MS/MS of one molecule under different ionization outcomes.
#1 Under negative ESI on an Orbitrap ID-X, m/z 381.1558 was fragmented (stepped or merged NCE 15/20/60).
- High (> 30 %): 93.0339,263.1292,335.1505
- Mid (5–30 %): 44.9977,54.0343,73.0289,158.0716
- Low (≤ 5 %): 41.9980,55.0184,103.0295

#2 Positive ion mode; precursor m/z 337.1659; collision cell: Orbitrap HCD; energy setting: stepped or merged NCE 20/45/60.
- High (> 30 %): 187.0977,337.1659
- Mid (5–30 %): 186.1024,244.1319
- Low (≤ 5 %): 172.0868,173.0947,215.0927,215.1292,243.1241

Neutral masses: 336.1576 from 381.1558 as [M+HCOO]-, 336.1586 from 337.1659 as [M+H]+.
Formula:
C19H20N4O2
Major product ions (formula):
from the [M+H]+ precursor, 243.1241 C13H15N4O+, 187.0977 C10H11N4+
Give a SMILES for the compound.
CC(Oc1ccccc1)C(=O)NCc1cc(-c2ccncc2)nn1C
